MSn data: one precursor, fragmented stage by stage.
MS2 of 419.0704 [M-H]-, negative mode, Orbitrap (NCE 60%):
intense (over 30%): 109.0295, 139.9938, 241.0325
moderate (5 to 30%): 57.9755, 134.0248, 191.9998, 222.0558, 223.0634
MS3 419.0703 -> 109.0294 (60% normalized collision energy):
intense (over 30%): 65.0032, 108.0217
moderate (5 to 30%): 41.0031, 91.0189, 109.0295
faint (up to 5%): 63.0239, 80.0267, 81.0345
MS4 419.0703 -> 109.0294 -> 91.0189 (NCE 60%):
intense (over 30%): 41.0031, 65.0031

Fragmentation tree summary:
C22H15N2O5S- -(C16H10N2O3S)-> C6H5O2- -(H2O)-> C6H3O-
Formula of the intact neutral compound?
C22H16N2O5S
Predicted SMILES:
O=C(Nc1nc(-c2ccc(O)c(O)c2)c(-c2ccccc2)s1)c1ccc(O)c(O)c1
What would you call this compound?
COH29
